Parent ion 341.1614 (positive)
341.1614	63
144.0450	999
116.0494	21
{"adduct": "[M+H]+", "formula": "C18H20N4O3", "fragments": "144.0450 C9H6NO+", "smiles": "Cc1noc(C(NC(=O)c2ccc(C#N)cc2C)C2CCOCC2)n1", "instrument": "Bruker timsTOF Pro 2", "collision_energy": "20 eV", "ccs": "185.4"}
